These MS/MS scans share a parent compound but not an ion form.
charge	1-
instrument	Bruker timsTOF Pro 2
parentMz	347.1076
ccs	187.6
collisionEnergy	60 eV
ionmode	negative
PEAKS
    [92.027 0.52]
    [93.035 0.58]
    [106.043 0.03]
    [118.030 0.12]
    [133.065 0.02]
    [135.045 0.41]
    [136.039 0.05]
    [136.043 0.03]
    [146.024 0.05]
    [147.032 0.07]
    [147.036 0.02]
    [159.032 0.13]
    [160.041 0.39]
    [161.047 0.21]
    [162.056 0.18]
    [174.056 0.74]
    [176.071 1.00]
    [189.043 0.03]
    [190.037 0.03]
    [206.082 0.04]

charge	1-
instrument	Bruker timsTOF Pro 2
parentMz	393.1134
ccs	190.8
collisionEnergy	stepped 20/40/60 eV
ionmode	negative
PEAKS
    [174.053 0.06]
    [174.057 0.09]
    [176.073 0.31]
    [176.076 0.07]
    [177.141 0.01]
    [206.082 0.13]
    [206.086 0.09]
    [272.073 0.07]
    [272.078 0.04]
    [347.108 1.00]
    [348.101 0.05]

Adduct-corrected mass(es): 348.1149 from 347.1076 as [M-H]-, 348.1152 from 393.1134 as [M+HCOO]-.
Molecular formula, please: C17H20N2O4S. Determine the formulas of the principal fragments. from the [M-H]- precursor, 176.071 C10H10NO2-; 174.056 C10H8NO2-; 135.045 C8H7O2-; 93.035 C6H5O-; 92.027 C6H4O-. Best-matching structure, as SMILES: s1cccc1COc1cccc(C(=O)NC(C)(COC)C(N)=O)c1.
